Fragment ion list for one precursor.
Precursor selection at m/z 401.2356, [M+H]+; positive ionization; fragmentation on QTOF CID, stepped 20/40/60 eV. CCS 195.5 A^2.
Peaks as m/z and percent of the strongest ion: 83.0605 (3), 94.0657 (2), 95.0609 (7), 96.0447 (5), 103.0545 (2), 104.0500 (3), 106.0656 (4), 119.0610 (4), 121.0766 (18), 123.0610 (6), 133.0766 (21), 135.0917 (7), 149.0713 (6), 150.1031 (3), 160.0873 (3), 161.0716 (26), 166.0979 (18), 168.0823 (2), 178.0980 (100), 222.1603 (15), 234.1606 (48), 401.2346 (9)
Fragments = 234.1606 C13H20N3O+, 222.1603 C12H20N3O+, 178.0980 C9H12N3O+, 166.0979 C8H12N3O+, 135.0917 C8H11N2+, 123.0610 C8H8F+, 121.0766 C7H9N2+, 95.0609 C5H7N2+
Formula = C22H29FN4O2
Smiles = O=C(NCC1CC(=O)N(C(C)(C)C)C1c1cnn(C)c1)C(C)c1ccccc1F
